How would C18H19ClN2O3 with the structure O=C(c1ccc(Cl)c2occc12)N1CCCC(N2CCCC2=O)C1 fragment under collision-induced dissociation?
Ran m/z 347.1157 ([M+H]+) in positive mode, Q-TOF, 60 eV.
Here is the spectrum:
# 30-100%
178.9901, 150.9951, 123.0000
